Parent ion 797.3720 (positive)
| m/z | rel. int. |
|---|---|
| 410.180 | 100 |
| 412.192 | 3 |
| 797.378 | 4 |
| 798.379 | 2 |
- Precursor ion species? [2M+Na]+
- Anyone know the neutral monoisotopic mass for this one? 387.1907
- Which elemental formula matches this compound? C19H25N5O4
- Ring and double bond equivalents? 10
- MS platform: Bruker timsTOF Pro 2
- CE: 20 eV
- CCS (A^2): 278.0
